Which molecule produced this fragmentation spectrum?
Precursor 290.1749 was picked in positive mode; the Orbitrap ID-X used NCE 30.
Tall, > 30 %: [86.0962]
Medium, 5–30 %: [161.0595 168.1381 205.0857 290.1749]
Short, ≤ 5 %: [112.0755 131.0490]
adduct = [M+H]+
formula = C17H23NO3
class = Organoheterocyclic compounds / Benzodioxoles
smiles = C1CCCCN1C(=O)CCCCc1ccc2c(c1)OCO2
name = Tetrahydropiperine
